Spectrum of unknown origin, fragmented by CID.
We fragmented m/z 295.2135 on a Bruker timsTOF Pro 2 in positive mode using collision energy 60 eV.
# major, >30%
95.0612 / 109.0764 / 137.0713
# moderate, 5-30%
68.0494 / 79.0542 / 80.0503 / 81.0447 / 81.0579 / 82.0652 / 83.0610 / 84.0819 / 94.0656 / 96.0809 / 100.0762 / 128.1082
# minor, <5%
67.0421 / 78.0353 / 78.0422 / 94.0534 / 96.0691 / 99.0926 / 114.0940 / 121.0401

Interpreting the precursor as [M+H]+ gives M = 295.2135 - 1.0073, i.e. 294.2062 Da.
Even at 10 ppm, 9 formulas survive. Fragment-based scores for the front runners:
C8H26N10S -0.1 ppm, 21%
C12H27FN4O3 -1.7 ppm, 10%
C15H26N4O2 +2.2 ppm, 95%
C10H27ClN8 +5.1 ppm, 11%
C8H23FN10O +7.4 ppm, 28%
Best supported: C15H26N4O2, mass error +2.2 ppm, RDBE 5.
Taking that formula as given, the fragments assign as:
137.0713 C7H9N2O+, loss of C8H18N2O
109.0764 C6H9N2+, loss of C9H18N2O2
96.0809 C6H10N+, loss of C9H17N3O2
95.0612 C5H7N2+, loss of C10H20N2O2
94.0656 C6H8N+, loss of C9H19N3O2
83.0610 C4H7N2+, loss of C11H20N2O2
82.0652 C5H8N+, loss of C10H19N3O2
Candidate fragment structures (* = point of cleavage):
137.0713 *C(=O)CCc1cncn1C
109.0764 *CCc1cncn1C
96.0809 *CC1CC(*)CN1C
95.0612 *Cc1cncn1C
It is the C15H26N4O2 compound drawn as COC1CC(CN(C)C(=O)CCc2cncn2C)N(C)C1.
